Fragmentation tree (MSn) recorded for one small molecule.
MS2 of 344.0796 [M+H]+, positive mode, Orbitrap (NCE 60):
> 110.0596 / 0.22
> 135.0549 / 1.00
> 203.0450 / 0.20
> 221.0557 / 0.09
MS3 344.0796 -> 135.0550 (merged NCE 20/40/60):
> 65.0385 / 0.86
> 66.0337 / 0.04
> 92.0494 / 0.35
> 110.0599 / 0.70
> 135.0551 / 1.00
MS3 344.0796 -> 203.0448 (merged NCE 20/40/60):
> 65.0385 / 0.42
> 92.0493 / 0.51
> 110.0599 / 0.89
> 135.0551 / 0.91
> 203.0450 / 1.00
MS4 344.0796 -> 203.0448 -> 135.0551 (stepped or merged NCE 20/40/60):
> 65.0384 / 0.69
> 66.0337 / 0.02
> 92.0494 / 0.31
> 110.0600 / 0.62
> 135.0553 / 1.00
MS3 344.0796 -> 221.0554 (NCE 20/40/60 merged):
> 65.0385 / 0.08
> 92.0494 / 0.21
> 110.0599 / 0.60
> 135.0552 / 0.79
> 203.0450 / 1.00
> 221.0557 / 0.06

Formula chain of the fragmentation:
C17H15ClN3O3+ -(C10H8ClNO2)-> C7H7N2O+
C17H15ClN3O3+ -(C7H8ClN)-> C10H7N2O3+ -(C3O2)-> C7H7N2O+
1. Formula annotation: C17H14ClN3O3
2. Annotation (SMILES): Cc1ccn2c(=O)c(C(=O)NCc3ccccc3Cl)c(O)nc2c1
